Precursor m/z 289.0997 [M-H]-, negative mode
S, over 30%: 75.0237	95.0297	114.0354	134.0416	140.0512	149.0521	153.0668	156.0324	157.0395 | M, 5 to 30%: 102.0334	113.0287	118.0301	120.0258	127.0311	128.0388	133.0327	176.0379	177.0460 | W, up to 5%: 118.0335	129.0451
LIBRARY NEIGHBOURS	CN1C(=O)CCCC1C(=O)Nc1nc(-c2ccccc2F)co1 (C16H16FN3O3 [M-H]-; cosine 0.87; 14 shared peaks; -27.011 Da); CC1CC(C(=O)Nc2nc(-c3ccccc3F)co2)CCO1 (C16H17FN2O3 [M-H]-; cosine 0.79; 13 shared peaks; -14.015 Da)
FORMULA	C15H15FN2O3
FRAGMENTS	156.0324 C9H4N2O-; 153.0668 C7H9N2O2-; 95.0297 C6H4F-
SMILES	N(C(=O)C1CCOCC1)c1nc(-c2ccccc2F)co1
INSTRUMENT	Bruker timsTOF Pro 2
COLLISION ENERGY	60 eV
CCS	171.9
